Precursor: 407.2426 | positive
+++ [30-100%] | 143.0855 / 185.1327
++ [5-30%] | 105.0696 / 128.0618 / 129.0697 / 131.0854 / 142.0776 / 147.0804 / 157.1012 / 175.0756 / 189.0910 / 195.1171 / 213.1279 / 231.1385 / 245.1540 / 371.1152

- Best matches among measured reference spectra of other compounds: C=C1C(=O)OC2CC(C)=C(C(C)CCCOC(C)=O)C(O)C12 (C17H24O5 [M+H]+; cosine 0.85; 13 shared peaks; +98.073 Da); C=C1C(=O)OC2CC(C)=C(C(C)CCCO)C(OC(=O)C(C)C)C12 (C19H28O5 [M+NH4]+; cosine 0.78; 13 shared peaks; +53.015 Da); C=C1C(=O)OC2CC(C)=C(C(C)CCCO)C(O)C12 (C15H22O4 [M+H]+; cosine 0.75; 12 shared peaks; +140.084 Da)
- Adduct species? [M+H]+
- Formulas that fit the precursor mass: C23H34O6 (-0.5 ppm), C16H31FN6O5 (+3.3 ppm), C16H31F5N4O2 (-3.4 ppm), C17H35F4N2O2P (-4.7 ppm); 27 CHNOPSFCl formulas within 5 ppm
- Formula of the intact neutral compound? C23H34O6
- Precursor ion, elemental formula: C23H35O6+
- Compound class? Lipids and lipid-like molecules > Prenol lipids > Terpene lactones
- Suggested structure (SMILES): C=C1C(=O)OC2CC(C)=C(C(C)CCCOC(C)=O)C(OC(=O)CC(C)CC)C12
- Instrument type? Orbitrap ID-X
- Which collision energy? merged NCE 20/30/60
